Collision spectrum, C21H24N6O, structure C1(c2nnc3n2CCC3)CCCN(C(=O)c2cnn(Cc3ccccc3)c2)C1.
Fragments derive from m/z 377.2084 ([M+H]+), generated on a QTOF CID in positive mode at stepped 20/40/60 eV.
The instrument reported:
91.0547 | 759 C7H7+; 176.1188 | 75 C10H14N3+; 185.0717 | 492 C11H9N2O+; 219.1247 | 126 C11H15N4O+; 377.2090 | 1000 C21H25N6O+
